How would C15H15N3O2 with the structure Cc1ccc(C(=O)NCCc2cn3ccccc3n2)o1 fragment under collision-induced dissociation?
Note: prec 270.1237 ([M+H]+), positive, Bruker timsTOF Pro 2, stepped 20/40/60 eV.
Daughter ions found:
mz = np.array([78.0342,109.0289,117.0577,118.0627,132.0686,145.0766,188.0823,252.1136,270.1244])
i = np.array([12,18,3,3,4,100,9,3,41])
Collision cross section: 162.4
